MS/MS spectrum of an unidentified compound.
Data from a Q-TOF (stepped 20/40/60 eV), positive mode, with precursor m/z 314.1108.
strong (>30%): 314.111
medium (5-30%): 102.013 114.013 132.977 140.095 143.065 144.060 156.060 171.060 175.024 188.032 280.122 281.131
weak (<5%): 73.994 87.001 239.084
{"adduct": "[M+H]+", "formula": "C12H19N5OS2", "smiles": "CC(C)Nc1nnc(SCc2nnc(C(C)(C)C)o2)s1"}
